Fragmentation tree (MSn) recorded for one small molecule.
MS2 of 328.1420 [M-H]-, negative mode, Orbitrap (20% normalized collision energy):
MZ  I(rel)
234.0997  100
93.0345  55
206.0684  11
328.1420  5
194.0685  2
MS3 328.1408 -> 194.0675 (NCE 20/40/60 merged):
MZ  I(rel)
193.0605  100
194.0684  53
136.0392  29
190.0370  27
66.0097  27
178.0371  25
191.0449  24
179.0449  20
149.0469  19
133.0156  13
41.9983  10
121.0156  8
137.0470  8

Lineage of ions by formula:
C16H18N5O3- -(C9H10O)-> C7H8N5O2-
- Give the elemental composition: C16H19N5O3
- 2D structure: Cn1c(=O)c2c(nc(N)n2CCCOc2ccccc2)n(C)c1=O
